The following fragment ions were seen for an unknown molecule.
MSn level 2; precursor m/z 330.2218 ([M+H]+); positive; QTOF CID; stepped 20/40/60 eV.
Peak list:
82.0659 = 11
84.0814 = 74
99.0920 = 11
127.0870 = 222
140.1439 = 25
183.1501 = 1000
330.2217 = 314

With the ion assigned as [M+H]+, the free molecule has mass 330.2218 - 1.0073 = 329.2145.
formula_candidates=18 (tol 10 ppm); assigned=C16H31N3O2S; error=+2.5 ppm; rdbe=3
Fragment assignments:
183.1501 C10H19N2O+, loss of C6H13NOS
127.0870 C6H11N2O+, loss of C10H21NOS
84.0814 C5H10N+, loss of C11H22N2O2S
Product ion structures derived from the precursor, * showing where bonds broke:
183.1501 *C(=O)NCC1CCCN1CC(C)C
127.0870 *C(=O)NCC1CCCN1*
Compound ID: 6-methyl-N-{[(2R)-1-(2-methylpropyl)pyrrolidin-2-yl]methyl}-1-oxo-1lambda4,4-thiazepane-4-carboxamide; molecular formula C16H31N3O2S; SMILES CC(C)CN1CCCC1CNC(=O)N1CCS(=O)CC(C)C1
